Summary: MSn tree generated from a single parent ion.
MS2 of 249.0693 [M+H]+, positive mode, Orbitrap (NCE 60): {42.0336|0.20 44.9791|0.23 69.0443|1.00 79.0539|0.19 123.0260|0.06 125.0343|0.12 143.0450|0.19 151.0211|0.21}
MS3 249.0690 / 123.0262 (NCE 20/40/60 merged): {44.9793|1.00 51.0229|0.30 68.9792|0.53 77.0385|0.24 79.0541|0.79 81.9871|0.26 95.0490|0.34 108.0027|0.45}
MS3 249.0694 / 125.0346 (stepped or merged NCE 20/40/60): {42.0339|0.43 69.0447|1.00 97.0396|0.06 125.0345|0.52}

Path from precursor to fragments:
C12H13N2O2S+, minus C5H6N2O2 gives C7H7S+
C12H13N2O2S+, minus C7H8S gives C5H5N2O2+
- Formula: C12H12N2O2S
- What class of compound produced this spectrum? Carbonyl compounds
- Molecule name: Enoximone
- Connectivity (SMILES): CSc1ccc(C(=O)c2[nH]c(=O)[nH]c2C)cc1
